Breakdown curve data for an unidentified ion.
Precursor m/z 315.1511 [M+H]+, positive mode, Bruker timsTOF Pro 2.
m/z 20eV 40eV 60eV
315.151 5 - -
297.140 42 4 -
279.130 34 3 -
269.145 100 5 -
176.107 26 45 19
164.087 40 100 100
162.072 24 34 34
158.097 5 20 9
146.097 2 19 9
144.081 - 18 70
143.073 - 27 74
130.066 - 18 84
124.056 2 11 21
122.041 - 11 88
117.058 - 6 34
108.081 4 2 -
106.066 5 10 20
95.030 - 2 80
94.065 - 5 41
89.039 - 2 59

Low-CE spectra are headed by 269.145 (C17H18FN2+); high-CE spectra are headed by 164.087 (C10H11FN+).
Major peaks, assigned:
297.140 C18H18FN2O+, 279.130 C18H16FN2+, 269.145 C17H18FN2+, 176.107 C11H14NO+, 164.087 C10H11FN+, 162.072 C10H9FN+, 158.097 C11H12N+, 146.097 C10H12N+
Top-ranked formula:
C18H19FN2O2
Which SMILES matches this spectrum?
O=C1C(Nc2cccc(CO)c2)CCCN1c1cccc(F)c1
